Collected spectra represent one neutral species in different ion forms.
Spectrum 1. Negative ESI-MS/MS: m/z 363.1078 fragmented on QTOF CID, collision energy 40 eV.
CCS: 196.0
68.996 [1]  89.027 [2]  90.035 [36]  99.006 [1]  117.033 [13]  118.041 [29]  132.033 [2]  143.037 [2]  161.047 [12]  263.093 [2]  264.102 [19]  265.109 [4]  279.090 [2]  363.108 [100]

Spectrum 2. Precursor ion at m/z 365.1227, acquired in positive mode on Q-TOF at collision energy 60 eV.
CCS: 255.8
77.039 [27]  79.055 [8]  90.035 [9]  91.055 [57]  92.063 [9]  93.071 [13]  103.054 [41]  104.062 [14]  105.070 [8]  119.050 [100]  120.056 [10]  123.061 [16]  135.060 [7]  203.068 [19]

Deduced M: 364.1151 from 363.1078 as [M-H]-, 364.1154 from 365.1227 as [M+H]+.
Write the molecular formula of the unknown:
C17H15F3N4O2
Assign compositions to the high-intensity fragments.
from the [M+H]+ precursor, 203.068 C10H10F3O+, 119.050 C8H7O+, 105.070 C8H9+, 103.054 C8H7+, 77.039 C3H6FO+
SMILES:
O=C(NCc1ccc(COCC(F)(F)F)cc1)c1ccc2[nH]nnc2c1
Best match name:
N-({4-[(2,2,2-trifluoroethoxy)methyl]phenyl}methyl)-1H-1,2,3-benzotriazole-5-carboxamide
